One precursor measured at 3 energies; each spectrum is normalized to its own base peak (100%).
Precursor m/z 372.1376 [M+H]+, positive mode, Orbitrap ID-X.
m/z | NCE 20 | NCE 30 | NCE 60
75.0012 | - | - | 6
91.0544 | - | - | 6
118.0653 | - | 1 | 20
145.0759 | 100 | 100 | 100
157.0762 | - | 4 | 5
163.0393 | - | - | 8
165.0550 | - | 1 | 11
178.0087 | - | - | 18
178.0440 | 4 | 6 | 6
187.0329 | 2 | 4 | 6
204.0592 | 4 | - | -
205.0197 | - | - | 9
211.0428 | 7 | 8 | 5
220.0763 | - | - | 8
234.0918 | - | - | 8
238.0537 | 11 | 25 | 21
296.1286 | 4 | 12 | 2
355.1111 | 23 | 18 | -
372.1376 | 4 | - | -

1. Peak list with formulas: 355.1111 C19H19N2O3S+, 296.1286 C18H18NO3+, 238.0537 C11H12NO3S+, 165.0550 C9H9O3+, 145.0759 C9H9N2+, 118.0653 C8H8N+
2. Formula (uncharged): C19H21N3O3S
3. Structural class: Anisoles
4. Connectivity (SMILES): COc1cc(C2CC(c3ccccc3)=NN2C(N)=S)cc(OC)c1OC
